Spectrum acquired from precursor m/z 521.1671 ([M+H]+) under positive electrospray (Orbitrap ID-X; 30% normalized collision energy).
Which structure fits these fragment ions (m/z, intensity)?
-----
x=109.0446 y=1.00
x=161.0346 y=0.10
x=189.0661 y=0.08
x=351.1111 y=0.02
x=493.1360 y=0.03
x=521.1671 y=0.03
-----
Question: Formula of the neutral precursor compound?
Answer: C27H25FN4O4S
Question: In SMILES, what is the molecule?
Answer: CCOC(=O)c1ccc(-n2cc(Cc3cnc(OCC)nc3)c(=O)nc2SCc2ccc(F)cc2)cc1
